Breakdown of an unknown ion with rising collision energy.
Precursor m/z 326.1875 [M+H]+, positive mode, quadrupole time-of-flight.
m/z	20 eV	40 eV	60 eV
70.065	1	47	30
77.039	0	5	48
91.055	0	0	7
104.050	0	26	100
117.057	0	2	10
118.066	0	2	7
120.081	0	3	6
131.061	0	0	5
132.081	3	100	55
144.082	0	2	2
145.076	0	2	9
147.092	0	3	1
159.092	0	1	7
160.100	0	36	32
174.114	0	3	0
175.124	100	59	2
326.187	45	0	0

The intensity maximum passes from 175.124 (C11H15N2+) at low energy to 104.050 (C7H6N+) at high energy.
Top-ranked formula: C19H23N3O2. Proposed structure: COc1ccccc1NC(=O)CN1CCN(c2ccccc2)CC1.
